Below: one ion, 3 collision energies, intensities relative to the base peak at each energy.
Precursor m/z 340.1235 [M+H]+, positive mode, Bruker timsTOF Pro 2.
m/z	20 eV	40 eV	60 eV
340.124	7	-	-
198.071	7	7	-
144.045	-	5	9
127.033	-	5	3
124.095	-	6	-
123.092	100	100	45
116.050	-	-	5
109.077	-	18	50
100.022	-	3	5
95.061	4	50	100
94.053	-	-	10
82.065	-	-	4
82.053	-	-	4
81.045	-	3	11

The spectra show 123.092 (C7H11N2+) as the strongest signal at low energy, with 95.061 (C5H7N2+) taking its place at high energy.
FRAGMENTS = 123.092 C7H11N2+; 109.077 C6H9N2+; 95.061 C5H7N2+; 94.053 C5H6N2+; 81.045 C4H5N2+
FORMULA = C17H17N5OS
SMILES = CCn1nccc1CCSc1nnc(-c2c[nH]c3ccccc23)o1
